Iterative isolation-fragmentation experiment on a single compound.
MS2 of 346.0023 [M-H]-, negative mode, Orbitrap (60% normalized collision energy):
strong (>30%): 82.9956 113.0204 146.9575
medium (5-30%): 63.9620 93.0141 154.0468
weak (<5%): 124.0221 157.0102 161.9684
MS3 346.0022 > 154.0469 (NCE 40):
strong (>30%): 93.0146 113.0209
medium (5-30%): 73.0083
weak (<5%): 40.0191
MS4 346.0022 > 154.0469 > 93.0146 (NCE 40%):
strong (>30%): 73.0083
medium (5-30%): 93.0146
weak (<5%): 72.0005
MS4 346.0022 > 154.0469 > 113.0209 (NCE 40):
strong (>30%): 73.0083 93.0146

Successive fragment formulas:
C13H10F2NO4S2- -(C5H4O4S2)-> C8H6F2N- -(C2H4FN)-> C6H2F-
C13H10F2NO4S2- -(C5H4O4S2)-> C8H6F2N- -(C2H3N)-> C6H3F2-
formula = C13H11F2NO4S2
smiles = CC(NS(=O)(=O)c1ccsc1C(=O)O)c1ccc(F)c(F)c1
